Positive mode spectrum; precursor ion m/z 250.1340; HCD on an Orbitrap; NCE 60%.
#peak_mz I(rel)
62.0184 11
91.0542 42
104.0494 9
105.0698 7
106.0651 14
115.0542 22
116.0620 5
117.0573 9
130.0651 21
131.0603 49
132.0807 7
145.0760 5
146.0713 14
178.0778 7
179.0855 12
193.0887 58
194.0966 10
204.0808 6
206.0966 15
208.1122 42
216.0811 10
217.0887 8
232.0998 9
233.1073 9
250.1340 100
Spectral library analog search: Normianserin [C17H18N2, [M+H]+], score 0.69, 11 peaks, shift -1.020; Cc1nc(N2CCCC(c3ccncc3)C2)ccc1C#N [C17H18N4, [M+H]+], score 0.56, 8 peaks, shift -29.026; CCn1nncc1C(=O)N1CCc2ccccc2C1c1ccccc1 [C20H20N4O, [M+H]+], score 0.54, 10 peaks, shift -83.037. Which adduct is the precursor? [M+H]+. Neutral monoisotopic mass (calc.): 249.1266. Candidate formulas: C16H15N3 (+0.5 ppm), C8H16F5N3 (+1.1 ppm), C6H13F2N9 (+2.1 ppm), C13H16FN3O (-4.1 ppm); 5 CHNOPSFCl formulas within 5 ppm. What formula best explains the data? C16H15N3. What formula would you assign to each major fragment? 193.0887 C14H11N+; 131.0603 C8H7N2+; 91.0542 C7H7+. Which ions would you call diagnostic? 91.0542 = benzyl/tropylium. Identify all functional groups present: aniline nitrogen; guanidine; benzene ring. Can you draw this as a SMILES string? NC1=NCC2c3ccccc3Cc3ccccc3N12. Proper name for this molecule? epinastine.
